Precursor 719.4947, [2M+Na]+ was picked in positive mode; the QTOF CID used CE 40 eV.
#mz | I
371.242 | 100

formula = C19H32N4O2
precursor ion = C38H64N8NaO4+
fragments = 371.242 C19H32N4NaO2+
